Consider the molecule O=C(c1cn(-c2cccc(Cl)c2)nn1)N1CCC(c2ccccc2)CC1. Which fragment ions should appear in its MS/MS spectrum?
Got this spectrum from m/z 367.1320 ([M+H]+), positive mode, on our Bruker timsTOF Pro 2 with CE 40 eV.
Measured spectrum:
**Big peaks (30-100%)** 180.022
**Mid-size peaks (5-30%)** 91.055 [C7H7+]; 145.053; 160.113 [C11H14N+]; 178.006
**Small peaks (0-5%)** 111.000 [C6H4Cl+]; 116.050; 138.011; 145.102 [C11H13+]; 150.011; 276.162
